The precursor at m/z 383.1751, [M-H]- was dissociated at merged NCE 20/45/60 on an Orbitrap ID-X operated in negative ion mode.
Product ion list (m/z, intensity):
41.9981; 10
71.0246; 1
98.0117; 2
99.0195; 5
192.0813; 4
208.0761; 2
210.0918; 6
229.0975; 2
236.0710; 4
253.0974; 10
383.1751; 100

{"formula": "C25H24N2O2", "smiles": "O=C(CNC(=O)c1ccc(-c2ccccc2)cc1)NC1CCCc2ccccc21"}
